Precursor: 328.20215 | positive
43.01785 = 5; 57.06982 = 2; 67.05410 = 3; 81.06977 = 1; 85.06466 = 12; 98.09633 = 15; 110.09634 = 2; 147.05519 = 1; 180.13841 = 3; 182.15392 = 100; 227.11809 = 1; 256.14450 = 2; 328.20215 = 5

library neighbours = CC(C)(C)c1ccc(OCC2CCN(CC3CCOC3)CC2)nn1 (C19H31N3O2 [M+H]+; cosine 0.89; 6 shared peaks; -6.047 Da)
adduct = [M+H]+
formula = C19H25N3O2
fragments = 182.15392 C11H20NO+, 180.13841 C11H18NO+, 98.09633 C6H12N+, 85.06466 C5H9O+, 67.05410 C5H7+, 43.01785 C2H3O+
smiles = c1ccc2ncn(CC3CCN(CC4CCCO4)CC3)c(=O)c2c1
instrument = Orbitrap ID-X
collision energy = NCE 45%
